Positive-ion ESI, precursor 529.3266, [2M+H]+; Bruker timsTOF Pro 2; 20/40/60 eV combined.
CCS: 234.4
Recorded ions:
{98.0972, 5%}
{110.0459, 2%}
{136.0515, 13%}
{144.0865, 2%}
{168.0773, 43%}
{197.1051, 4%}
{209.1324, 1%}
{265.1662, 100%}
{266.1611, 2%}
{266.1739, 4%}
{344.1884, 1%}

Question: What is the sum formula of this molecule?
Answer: C13H20N4O2
Question: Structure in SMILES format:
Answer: COCCn1cc(NC(=O)N2CC=C(C)CC2)cn1
Question: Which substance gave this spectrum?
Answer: N-[1-(2-methoxyethyl)-1H-pyrazol-4-yl]-4-methyl-1,2,3,6-tetrahydropyridine-1-carboxamide
